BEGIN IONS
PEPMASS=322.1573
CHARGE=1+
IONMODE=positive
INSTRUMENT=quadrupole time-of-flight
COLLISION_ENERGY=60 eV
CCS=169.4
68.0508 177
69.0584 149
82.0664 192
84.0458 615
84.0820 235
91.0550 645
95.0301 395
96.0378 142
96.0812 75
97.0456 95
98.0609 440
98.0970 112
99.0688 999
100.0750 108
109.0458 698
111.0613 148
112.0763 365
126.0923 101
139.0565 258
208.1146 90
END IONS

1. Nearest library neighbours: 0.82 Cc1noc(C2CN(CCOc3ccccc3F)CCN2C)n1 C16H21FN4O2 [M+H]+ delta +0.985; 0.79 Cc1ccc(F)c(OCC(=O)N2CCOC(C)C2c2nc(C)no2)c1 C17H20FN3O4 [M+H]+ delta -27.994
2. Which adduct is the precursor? [M+H]+
3. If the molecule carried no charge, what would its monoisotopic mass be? 321.1489
4. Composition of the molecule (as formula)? C16H20FN3O3
5. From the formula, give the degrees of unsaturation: 8
6. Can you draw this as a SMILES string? CC1OCCN(CCOc2ccccc2F)C1c1nc(C)no1
7. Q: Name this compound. (2R,3S)-4-[2-(2-fluorophenoxy)ethyl]-2-methyl-3-(3-methyl-1,2,4-oxadiazol-5-yl)morpholine
